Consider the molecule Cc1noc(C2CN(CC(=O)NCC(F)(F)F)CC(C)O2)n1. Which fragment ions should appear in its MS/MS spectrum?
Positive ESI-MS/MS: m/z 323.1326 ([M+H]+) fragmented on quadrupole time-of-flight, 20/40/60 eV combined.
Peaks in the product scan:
- moderate: 84.0812 [C5H10N+] 94.0655 [C6H8N+] 112.0372 [C3H5F3N+] 209.0899 [C8H12F3N2O+] 239.1004 [C9H14F3N2O2+]
- intense: 112.0760 [C6H10NO+] 196.1083 [C9H14N3O2+] 323.1330 [C12H18F3N4O3+]
